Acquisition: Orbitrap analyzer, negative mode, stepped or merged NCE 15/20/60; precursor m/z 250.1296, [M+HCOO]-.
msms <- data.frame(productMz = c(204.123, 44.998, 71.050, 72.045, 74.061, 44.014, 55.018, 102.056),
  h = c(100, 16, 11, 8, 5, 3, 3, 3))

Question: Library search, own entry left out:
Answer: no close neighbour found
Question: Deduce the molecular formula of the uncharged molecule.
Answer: C9H19NO4
Question: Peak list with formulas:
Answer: 204.123 C9H18NO4-; 74.061 C3H8NO-; 72.045 C3H6NO-; 71.050 C4H7O-; 44.014 CH2NO-
Question: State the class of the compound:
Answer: Fatty Acyls / Fatty amides
Question: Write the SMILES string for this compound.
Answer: CC(C)(CO)C(O)C(=O)NCCCO
